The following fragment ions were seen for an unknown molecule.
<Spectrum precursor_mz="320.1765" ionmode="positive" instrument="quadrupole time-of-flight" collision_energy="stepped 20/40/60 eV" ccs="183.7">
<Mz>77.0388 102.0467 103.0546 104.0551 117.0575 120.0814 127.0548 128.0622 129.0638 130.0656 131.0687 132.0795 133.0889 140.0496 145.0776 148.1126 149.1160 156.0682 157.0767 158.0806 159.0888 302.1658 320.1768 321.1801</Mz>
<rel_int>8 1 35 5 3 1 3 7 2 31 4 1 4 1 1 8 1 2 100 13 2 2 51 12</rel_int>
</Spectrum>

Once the [M+H]+ adduct is accounted for, M = 320.1765 - 1.0073 = 319.1692 Da.
23 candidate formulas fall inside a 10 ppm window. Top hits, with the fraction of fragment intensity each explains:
C17H22FN3O2 -1.2 ppm, 83%
C8H24F2N7O2P -1.5 ppm, 65%
C20H21N3O +2.4 ppm, 83%
C13H18FN9 +7.2 ppm, 83%
C17H25N3OS -8.2 ppm, 82%
The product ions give C20H21N3O and C13H18FN9 the same support; formula: C20H21N3O (+2.4 ppm, RDBE 12).
Subformula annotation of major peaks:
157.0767 C10H9N2+, loss of C10H13NO
148.1126 C10H14N+, loss of C10H8N2O
133.0889 C9H11N+, loss of C11H11N2O
130.0656 C9H8N+, loss of C11H14N2O
103.0546 C8H7+, loss of C12H15N3O
77.0388 C6H5+, loss of C14H17N3O; phenyl
Annotation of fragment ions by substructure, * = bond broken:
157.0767 *Cn1cc(-c2ccccc2)cn1
133.0889 *Nc1c(C)cccc1CC
77.0388 *c1ccccc1
The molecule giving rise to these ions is c1(NC(=O)Cn2cc(-c3ccccc3)cn2)c(C)cccc1CC (C20H21N3O).
